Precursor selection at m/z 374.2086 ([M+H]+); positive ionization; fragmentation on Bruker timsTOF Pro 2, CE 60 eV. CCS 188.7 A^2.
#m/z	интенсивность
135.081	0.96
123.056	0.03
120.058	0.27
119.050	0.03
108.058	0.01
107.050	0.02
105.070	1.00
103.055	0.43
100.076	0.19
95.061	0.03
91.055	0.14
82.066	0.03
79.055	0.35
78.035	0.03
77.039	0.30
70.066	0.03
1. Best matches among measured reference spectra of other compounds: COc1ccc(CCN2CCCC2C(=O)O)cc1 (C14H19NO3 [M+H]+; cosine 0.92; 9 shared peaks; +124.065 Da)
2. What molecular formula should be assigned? C20H27N3O4
3. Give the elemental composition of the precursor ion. C20H28N3O4+
4. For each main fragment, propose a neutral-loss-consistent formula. 135.081 C9H11O+, 105.070 C8H9+, 103.055 C8H7+
5. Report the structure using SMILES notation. COc1cccc(C(C)C(=O)NC2(c3nc(C(C)C)no3)CCOCC2)c1
